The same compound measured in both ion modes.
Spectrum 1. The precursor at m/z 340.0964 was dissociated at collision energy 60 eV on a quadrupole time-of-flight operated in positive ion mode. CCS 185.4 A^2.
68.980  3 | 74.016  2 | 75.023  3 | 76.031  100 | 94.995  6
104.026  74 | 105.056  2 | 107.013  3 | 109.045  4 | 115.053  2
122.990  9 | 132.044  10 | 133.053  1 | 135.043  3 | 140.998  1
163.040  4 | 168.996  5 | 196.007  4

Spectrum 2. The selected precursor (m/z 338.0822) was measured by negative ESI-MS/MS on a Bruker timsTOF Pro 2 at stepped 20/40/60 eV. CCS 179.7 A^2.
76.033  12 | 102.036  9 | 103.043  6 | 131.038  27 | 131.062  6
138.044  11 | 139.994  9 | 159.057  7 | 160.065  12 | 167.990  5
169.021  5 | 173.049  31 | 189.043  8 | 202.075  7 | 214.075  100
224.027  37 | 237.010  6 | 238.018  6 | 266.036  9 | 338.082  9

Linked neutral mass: 339.0891 from 340.0964 as [M+H]+; 339.0895 from 338.0822 as [M-H]-
FORMULA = C14H17N3O5S
FRAGMENTS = from the [M-H]- precursor, 169.021 C7H7NO2S-, 138.044 C6H6N2O2-, 103.043 C7H5N-, 102.036 C7H4N-, 76.033 C6H4-
SMILES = CON(C)S(=O)(=O)c1cccc(C(=O)Nc2c(C)noc2C)c1
NAME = N-(3,5-dimethyl-1,2-oxazol-4-yl)-3-[methoxy(methyl)sulfamoyl]benzamide
